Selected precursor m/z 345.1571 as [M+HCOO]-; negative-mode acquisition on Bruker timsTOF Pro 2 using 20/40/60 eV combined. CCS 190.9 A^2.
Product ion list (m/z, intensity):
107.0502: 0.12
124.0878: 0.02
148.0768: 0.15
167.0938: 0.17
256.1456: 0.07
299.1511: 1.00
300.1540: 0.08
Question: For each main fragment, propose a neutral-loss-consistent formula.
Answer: 299.1511 C16H19N4O2-, 167.0938 C7H11N4O-, 148.0768 C9H10NO-
Question: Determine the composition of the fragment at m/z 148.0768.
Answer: C9H10NO-
Question: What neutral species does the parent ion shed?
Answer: CH2O2 (formic acid from the adduct) to 299.1511
Question: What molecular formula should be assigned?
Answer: C16H20N4O2
Question: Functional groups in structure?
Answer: urea, benzene ring, pyrazole
Question: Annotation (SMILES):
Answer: CCCn1cc(NC(=O)NC2COc3ccccc3C2)cn1
Question: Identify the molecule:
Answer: 1-(3,4-dihydro-2H-1-benzopyran-3-yl)-3-(1-propyl-1H-pyrazol-4-yl)urea
